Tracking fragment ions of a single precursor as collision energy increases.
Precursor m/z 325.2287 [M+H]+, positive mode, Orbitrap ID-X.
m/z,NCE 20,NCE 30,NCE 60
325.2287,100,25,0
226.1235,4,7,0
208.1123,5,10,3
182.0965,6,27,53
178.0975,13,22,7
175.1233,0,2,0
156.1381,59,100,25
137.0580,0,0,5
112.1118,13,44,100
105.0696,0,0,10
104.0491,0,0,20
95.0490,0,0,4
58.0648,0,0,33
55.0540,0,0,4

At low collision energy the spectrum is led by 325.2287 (C21H29N2O+); at high energy, 112.1118 (C7H14N+) takes over.
What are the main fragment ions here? 182.0965 C13H12N+, 156.1381 C9H18NO+, 112.1118 C7H14N+, 105.0696 C8H9+, 104.0491 C7H6N+, 58.0648 C3H8N+. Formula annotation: C21H28N2O. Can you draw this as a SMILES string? OC(CN1CCCCCC1)CN(c1ccccc1)c1ccccc1.
